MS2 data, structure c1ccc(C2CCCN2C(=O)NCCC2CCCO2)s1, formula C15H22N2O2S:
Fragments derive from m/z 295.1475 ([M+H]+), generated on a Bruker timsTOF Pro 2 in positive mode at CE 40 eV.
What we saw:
**major (30-100%)** 137.042
**moderate (5-30%)** 70.066,81.070,91.055,97.011,97.065,103.055,135.027,180.048
**minor (0-5%)** 109.011,116.107
